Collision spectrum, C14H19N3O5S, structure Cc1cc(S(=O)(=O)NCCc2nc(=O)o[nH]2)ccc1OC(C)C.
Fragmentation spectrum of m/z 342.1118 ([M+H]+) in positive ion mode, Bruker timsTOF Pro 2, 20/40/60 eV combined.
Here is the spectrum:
Major:
171.0116; 112.0511; 107.0499; 213.0589; 77.0389
Moderate:
135.0554; 79.0551; 123.0454
CCS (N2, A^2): 200.2
